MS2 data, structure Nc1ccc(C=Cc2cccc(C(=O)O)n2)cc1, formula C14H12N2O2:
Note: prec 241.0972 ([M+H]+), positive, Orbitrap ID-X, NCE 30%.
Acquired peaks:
Product m/z = 168.081,169.076,178.066,195.092,223.087,241.098
intensity = 189,79,42,1000,33,58
ion = -,-,C13H8N+,C13H11N2+,C14H11N2O+,C14H13N2O2+
